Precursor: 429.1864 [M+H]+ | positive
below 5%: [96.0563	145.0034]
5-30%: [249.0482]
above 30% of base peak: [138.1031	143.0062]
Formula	C23H26ClFN4O
Smiles	CC(NCc1ccc(OCc2c(F)cccc2Cl)cc1)c1nnc2n1CCCCC2
Instrument	Bruker timsTOF Pro 2
Collision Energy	40 eV
Ccs	196.6
